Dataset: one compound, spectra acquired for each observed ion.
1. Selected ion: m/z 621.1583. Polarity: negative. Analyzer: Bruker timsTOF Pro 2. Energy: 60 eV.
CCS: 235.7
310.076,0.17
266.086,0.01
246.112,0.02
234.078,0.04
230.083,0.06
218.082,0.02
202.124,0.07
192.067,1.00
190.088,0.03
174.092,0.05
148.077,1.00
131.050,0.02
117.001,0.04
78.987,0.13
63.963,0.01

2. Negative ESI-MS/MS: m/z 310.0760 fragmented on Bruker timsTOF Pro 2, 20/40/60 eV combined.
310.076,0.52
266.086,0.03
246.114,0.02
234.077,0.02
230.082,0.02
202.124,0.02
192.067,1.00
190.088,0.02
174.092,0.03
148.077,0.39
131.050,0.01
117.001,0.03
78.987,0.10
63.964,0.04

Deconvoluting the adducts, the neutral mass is 311.0828 from 621.1583 as [2M-H]-; 311.0833 from 310.0760 as [M-H]-.
What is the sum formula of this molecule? C14H17NO5S
Which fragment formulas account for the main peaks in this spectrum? from the [M-H]- precursor, 266.086 C13H16NO3S-, 192.067 C10H10NO3-, 148.077 C9H10NO-, 78.987 CH3O2S-, 63.964 O2S-
Can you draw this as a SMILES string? O=S1(=O)CCC(NC(=O)CCc2ccc(C(=O)O)cc2)C1
